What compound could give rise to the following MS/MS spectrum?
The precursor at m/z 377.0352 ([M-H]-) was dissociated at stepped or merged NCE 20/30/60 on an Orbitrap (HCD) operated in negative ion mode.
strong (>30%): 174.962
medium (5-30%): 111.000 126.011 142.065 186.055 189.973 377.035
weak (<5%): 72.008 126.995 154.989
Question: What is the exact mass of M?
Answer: 378.0441
Question: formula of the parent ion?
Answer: C17H14ClN2O4S-
Question: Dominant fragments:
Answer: 189.973 C6H5ClNO2S-; 174.962 C6H4ClO2S-; 142.065 C10H8N-; 111.000 C6H4Cl-
Question: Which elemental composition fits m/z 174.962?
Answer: C6H4ClO2S-
Question: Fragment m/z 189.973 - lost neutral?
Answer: C11H9NO2
Question: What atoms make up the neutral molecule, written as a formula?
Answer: C17H15ClN2O4S
Question: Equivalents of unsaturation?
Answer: 11
Question: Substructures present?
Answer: carboxylic acid, sulfonamide, benzene ring, indole, aryl chloride
Question: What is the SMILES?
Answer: c1[nH]c2ccccc2c1CC(NS(=O)(=O)c1ccc(Cl)cc1)C(=O)O
